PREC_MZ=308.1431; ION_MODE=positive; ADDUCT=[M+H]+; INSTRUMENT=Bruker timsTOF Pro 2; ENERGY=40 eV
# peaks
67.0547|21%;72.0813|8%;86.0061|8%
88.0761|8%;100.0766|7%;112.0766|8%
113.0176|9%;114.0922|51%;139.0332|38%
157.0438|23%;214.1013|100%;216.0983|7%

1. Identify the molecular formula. C15H21N3O2S
2. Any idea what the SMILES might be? CN1CCOC(CN(C(=O)C2CC=CC2)c2nccs2)C1
